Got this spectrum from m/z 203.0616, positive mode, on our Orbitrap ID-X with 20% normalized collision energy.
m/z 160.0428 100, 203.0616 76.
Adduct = [M+H-H2O]+
Neutral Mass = 220.0648
Candidate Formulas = C11H9FN2O2 (+0.4 ppm), C12H13O2P (-1.9 ppm), C8H10F2N2O3 (-4.8 ppm); 7 CHNOPSFCl formulas within 5 ppm
Formula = C11H9FN2O2
Smiles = Cc1cc(C(=O)O)nn1-c1cccc(F)c1
